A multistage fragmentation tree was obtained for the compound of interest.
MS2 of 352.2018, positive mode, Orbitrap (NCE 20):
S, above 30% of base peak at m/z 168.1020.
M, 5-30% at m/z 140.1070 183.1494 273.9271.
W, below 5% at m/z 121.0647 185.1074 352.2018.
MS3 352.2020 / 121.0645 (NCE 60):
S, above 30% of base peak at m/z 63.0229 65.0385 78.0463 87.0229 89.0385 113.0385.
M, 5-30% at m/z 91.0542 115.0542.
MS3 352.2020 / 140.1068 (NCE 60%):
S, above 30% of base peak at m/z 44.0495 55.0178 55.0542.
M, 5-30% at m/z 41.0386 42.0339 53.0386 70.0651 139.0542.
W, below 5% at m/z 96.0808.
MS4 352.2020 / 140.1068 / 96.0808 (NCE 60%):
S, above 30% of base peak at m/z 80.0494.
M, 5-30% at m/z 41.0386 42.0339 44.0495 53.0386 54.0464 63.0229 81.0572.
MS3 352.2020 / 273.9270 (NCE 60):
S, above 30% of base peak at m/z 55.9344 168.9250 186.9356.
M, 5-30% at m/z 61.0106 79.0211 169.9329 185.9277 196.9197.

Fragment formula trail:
C21H26N3O2+, minus C13H17N3O gives C8H9O+
C21H26N3O2+, minus C13H12N2O gives C8H14NO+, minus C2H4O gives C6H10N+
{"adduct": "[M+H]+", "formula": "C21H25N3O2", "name": "2-(2-oxoazocan-1-yl)-N-[phenyl(pyridin-2-yl)methyl]acetamide", "smiles": "O=C(CN1CCCCCCC1=O)NC(c1ccccc1)c1ccccn1"}
